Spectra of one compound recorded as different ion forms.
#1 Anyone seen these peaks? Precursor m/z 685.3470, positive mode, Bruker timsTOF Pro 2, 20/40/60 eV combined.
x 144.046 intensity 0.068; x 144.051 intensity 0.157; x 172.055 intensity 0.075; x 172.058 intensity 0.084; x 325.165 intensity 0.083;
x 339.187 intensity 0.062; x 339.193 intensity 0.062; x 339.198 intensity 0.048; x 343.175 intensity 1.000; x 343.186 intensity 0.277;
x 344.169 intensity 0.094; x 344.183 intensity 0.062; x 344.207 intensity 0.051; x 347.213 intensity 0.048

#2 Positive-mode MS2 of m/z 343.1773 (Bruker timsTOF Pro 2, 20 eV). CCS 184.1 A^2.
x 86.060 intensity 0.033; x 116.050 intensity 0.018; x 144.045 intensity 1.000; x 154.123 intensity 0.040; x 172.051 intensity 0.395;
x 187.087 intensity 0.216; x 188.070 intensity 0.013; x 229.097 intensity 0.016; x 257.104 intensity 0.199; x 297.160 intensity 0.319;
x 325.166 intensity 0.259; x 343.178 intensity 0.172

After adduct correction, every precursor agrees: 342.1699 from 685.3470 as [2M+H]+; 342.1700 from 343.1773 as [M+H]+.
Which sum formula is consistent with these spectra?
C18H22N4O3
Formula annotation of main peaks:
from the [M+H]+ precursor, 325.166 C18H21N4O2+; 257.104 C13H13N4O2+; 172.051 C9H6N3O+; 154.123 C9H16NO+; 144.045 C9H6NO+
Inferred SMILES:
O=C(c1ccc(-n2ccnn2)cc1)N1CCOCC1C1CCCC1O
